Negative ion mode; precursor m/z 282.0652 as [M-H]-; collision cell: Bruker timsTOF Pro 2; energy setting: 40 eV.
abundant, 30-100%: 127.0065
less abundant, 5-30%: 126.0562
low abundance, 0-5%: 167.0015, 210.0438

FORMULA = C12H14ClN3O3
NAME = 1-{[(5-chloropyridin-2-yl)carbamoyl]methyl}pyrrolidine-2-carboxylic acid
SMILES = O=C(CN1CCCC1C(=O)O)Nc1ccc(Cl)cn1
